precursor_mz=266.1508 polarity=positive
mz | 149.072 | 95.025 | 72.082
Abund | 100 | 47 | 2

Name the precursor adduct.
[M+H]+
Provide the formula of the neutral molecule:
C13H19N3O3
Notes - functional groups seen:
carboxylic acid; amide; pyrazole
Proposed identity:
2-{1-[1-(cyclopropylmethyl)-1H-pyrazol-4-yl]-N-ethylformamido}propanoic acid
SMILES:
CCN(C(=O)c1cnn(CC2CC2)c1)C(C)C(=O)O
Which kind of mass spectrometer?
Bruker timsTOF Pro 2
CE:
20/40/60 eV combined
Collision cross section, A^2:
230.1
